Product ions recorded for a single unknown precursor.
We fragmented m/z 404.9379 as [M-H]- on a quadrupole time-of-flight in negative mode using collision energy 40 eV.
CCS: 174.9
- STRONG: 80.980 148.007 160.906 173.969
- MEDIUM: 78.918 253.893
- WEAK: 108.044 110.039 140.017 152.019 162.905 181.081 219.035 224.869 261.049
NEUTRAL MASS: 405.9457
PRECURSOR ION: C13H11BrFN2O3S2-
FRAGMENTS: 224.869 C4H2BrO2S2-; 173.969 C5H4NO2S2-; 160.906 C4H2BrS-; 80.980 C4HS-; 78.918 Br-
DIAGNOSTIC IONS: 78.918 = bromide
FORMULA: C13H12BrFN2O3S2
RDBE: 8
GROUPS: amide, sulfonamide, benzene ring, thiophene, aryl fluoride, aryl bromide
SMILES: CN(CC(=O)Nc1cccc(F)c1)S(=O)(=O)c1ccc(Br)s1
